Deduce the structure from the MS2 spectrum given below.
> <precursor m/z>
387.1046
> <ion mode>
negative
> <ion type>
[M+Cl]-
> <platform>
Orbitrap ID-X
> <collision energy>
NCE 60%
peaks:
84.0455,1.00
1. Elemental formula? C19H20N4OS
2. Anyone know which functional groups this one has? lactam, aniline nitrogen, benzene ring, thiophene, pyrimidine
3. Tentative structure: CCc1cc2c(Nc3ccc(CN4CCCC4=O)cc3)ncnc2s1
